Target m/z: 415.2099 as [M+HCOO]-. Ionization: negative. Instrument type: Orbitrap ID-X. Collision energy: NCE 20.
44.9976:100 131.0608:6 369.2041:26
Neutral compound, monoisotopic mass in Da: 370.2117
Which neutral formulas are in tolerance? C19H26N6O2 (-0.1 ppm), C16H35FN2O2S2 (-1.9 ppm), C16H27FN6O3 (-3.2 ppm); 24 CHNOPSFCl formulas within 5 ppm
Formula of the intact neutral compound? C19H26N6O2
What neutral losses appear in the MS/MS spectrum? CH2O2 (formic acid from the adduct) to 369.2041
Compound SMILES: Cc1nc2ccccc2n1CCNC(=O)N1CCC(N2CCNC2=O)CC1
